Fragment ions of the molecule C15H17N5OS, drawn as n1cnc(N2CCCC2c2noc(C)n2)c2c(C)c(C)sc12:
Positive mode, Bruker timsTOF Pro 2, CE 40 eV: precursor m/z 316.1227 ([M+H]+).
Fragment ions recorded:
peak | m/z | norm. int. | assignment
1 | 68.050 | 34 | C4H6N+
2 | 70.065 | 87 | C4H8N+
3 | 95.061 | 59 | C5H7N2+
4 | 163.033 | 409 | C8H7N2S+
5 | 165.048 | 37 | C8H9N2S+
6 | 179.060 | 30 | 
7 | 180.060 | 211 | C8H10N3S+
8 | 190.045 | 44 | C9H8N3S+
9 | 192.059 | 156 | C9H10N3S+
10 | 203.062 | 29 | 
11 | 204.059 | 76 | C10H10N3S+
12 | 205.061 | 119 | 
13 | 206.072 | 60 | 
14 | 215.064 | 47 | C12H11N2S+
15 | 217.067 | 46 | 
16 | 230.075 | 43 | C12H12N3S+
17 | 232.091 | 1000 | C12H14N3S+
18 | 234.088 | 74 | 
19 | 259.102 | 62 | 
20 | 316.124 | 124 | C15H18N5OS+
